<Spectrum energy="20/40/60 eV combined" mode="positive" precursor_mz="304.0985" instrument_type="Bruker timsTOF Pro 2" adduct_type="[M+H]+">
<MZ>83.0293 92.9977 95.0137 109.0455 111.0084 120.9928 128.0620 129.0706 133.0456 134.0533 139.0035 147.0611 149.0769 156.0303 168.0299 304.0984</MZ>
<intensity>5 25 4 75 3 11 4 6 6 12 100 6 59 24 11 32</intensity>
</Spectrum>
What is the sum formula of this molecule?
C16H14FNO4
Annotation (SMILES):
c1(F)ccccc1C1(CNC(=O)c2cc(C(=O)O)co2)CC1
